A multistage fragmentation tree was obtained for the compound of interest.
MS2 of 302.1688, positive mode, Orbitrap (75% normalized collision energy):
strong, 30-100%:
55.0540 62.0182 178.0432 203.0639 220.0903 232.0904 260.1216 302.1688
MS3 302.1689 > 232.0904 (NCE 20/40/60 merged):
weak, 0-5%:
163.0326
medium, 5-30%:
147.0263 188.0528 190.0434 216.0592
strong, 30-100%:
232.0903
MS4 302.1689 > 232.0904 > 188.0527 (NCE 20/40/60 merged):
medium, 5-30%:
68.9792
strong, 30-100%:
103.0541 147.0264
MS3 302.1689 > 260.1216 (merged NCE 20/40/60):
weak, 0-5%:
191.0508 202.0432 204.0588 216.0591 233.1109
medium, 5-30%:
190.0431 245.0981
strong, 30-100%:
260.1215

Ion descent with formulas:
C17H24N3S+ -(C5H10)-> C12H14N3S+ -(CH4N2)-> C11H10NS+
C17H24N3S+ -(C3H6)-> C14H18N3S+
Adduct: [M+H]+
Based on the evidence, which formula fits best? C17H23N3S
Suggested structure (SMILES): CC1CCc2c(sc3ncnc(N4CCCCCC4)c23)C1
